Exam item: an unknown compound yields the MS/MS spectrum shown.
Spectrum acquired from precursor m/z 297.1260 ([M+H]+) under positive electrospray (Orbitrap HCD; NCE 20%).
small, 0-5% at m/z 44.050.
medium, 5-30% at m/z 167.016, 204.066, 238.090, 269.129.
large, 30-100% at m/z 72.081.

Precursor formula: C14H21N2O3S+. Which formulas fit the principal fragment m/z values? 238.090 C12H16NO2S+; 167.016 C8H7O2S+; 72.081 C4H10N+. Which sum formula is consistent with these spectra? C14H20N2O3S. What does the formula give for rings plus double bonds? 6. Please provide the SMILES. C=Cc1ccc(S(=O)(=O)N(CCC)CC(=O)NC)cc1.
